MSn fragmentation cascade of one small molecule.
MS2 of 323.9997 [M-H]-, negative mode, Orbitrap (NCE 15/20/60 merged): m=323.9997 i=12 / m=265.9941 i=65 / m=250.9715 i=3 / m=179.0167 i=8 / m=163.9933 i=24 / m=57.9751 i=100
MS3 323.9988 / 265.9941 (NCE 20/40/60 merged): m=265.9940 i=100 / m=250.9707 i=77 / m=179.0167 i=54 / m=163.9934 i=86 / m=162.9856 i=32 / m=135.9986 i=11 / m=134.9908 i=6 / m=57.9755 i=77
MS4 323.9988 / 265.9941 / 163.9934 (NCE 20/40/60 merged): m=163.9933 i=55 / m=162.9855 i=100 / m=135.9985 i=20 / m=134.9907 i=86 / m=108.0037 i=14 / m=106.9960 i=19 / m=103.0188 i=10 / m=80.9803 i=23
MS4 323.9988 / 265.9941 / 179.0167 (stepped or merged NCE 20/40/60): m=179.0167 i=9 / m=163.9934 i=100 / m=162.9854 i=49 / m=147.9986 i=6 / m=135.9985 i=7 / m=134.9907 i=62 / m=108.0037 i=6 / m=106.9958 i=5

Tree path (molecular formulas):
C13H10NO5S2-, minus C2H2O2 gives C11H8NO3S2-, minus C2HNOS gives C9H7O2S-
FORMULA: C13H11NO5S2
SMILES: COc1cc(C=C2SC(=S)NC2=O)ccc1OCC(=O)O
NAME: IMR-1A
